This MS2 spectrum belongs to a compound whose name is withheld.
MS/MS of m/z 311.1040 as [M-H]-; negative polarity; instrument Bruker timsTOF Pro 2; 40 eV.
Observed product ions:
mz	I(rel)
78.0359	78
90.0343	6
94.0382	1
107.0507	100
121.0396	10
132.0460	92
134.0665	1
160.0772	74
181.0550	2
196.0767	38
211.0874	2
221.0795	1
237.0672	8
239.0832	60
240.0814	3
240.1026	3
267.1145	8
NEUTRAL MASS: 312.1110
PRECURSOR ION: C17H15N2O4-
FRAGMENTS: 239.0832 C14H11N2O2-; 160.0772 C10H10NO-; 132.0460 C8H6NO-; 107.0507 C7H7O-; 78.0359 C5H4N-
FORMULA: C17H16N2O4
RDBE: 11
GROUPS: carboxylic acid, amide, benzene ring, pyridine
SMILES: Cc1cccc2c1OCCC2NC(=O)c1cccc(C(=O)O)n1
